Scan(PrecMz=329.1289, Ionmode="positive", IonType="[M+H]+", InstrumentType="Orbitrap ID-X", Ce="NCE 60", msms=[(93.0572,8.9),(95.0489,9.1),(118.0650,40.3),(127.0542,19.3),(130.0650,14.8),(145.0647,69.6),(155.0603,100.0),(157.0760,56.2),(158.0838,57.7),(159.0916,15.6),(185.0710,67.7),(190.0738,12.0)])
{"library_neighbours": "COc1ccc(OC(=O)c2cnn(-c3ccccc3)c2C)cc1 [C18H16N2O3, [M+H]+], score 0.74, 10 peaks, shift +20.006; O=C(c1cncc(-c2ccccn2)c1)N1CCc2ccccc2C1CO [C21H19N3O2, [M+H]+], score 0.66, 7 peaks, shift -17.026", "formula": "C21H16N2O2", "fragments": "185.0710 C11H9N2O+, 158.0838 C10H10N2+, 157.0760 C10H9N2+, 155.0603 C10H7N2+, 145.0647 C10H9O+", "groups": "ester; benzene ring; pyrazole", "smiles": "Cc1c(C(=O)Oc2cccc3ccccc23)cnn1-c1ccccc1"}
